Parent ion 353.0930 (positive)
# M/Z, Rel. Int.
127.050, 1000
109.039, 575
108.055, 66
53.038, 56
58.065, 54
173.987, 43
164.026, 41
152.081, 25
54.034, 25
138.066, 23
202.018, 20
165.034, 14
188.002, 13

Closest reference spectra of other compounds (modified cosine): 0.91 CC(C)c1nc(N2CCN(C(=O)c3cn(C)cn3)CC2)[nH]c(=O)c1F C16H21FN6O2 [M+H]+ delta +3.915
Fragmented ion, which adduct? [M+H]+
Which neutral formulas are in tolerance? C16H18Cl2N4O (-0.1 ppm), C12H19ClFN4O3P (-2.9 ppm), C12H24ClF2O3PS (+4.8 ppm); 63 CHNOPSFCl formulas within 5 ppm
State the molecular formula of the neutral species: C16H18Cl2N4O
Putative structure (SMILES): Clc1cc(N2CCCN(C(=O)c3cc(C)[nH]n3)CC2)ccc1Cl
MS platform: Orbitrap ID-X
Energy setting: 60% (normalized)
